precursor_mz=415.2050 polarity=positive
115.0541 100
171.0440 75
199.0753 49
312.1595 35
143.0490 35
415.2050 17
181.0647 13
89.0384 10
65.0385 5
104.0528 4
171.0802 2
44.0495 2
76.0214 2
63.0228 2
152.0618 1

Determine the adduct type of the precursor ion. [M+H]+
Which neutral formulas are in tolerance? C23H30N2O3S (0.0 ppm), C21H24F2N6O (-0.6 ppm), C28H27FO2 (-4.3 ppm), C22H35ClO3S (-4.4 ppm); 54 CHNOPSFCl formulas within 5 ppm
MolecularFormula: C23H30N2O3S
Canonical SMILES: O(CC)c1ccc2ccccc2c1C(=O)NCC1(N2CCSCC2)CCOCC1
MS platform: Orbitrap ID-X, MSn scans merged into one pseudo-MS2
Collision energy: merged NCE 20/30/40/60
